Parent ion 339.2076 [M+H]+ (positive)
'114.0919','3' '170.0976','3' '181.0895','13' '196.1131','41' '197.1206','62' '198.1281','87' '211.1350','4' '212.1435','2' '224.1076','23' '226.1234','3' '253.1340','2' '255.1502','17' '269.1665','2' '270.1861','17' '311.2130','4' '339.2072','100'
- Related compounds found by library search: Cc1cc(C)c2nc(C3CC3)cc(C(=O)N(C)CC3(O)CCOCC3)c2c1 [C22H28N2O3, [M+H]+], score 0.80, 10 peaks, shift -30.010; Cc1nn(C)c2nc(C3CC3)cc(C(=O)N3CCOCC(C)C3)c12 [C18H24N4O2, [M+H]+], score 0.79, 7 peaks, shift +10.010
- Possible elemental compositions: C18H27FN2O3 (-0.7 ppm), C21H26N2O2 (+2.6 ppm), C11H27FN8OS (-2.8 ppm), C16H27ClN6 (+5.2 ppm); 30 CHNOPSFCl formulas within 10 ppm
- Formula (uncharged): C21H26N2O2
- Structure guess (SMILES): Cc1cc(C)c2nc(C3CC3)cc(C(=O)N(C)CC3CCCO3)c2c1
- MS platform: Bruker timsTOF Pro 2
- Which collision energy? 40 eV
- Collision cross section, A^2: 186.3
